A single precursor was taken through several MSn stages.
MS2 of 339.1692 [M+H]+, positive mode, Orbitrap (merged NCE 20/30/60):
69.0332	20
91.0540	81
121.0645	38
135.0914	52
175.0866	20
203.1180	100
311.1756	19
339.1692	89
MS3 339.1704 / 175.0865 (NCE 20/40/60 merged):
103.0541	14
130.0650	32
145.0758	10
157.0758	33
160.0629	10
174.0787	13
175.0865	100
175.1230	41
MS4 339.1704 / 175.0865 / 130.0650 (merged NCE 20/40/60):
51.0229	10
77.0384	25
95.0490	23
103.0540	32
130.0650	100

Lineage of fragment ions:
C20H23N2O3+, minus C10H12O2 gives C10H11N2O+, minus CH3NO gives C9H8N+
Formula	C20H22N2O3
Smiles	Cc1cccc(OCC(=O)Nc2cccc(NC(=O)C3CC3)c2C)c1
Name	N-(2-methyl-3-{[(3-methylphenoxy)acetyl]amino}phenyl)cyclopropanecarboxamide
